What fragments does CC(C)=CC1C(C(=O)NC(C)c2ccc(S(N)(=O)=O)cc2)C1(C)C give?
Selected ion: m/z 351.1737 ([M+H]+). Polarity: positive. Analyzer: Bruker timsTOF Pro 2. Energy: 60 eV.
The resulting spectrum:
m/z | I(rel) [%] | assignment
77.0399 | 42 | C6H5+
79.0554 | 6 | C6H7+
79.9810 | 15 | H2NO2S+
81.0711 | 7 | C6H9+
91.0552 | 21 | C7H7+
93.0580 | 10 | C6H7N+
93.0708 | 17 | C7H9+
94.0656 | 8 | C6H8N+
95.0496 | 3 | C6H7O+
102.0470 | 4 | C8H6+
103.0553 | 75 | C8H7+
104.0626 | 46 | C8H8+
105.0703 | 17 | C8H9+
112.0763 | 3 | C6H10NO+
118.0661 | 8 | C8H8N+
119.0730 | 4 | C8H9N+
120.0817 | 100 | C8H10N+
121.0657 | 30 | C8H9O+
184.0424 | 3 | C8H10NO2S+
Ion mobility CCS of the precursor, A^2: 196.1
